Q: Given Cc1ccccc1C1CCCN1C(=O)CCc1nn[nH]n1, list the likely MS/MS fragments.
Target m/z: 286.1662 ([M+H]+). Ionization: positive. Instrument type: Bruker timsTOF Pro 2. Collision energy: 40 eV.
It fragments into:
m/e	int %
91.0548	11
103.0545	3
105.0703	52
115.0546	9
116.0627	2
117.0705	26
119.0851	3
125.0460	17
128.0619	7
129.0701	13
130.0785	42
143.0863	12
145.1017	100
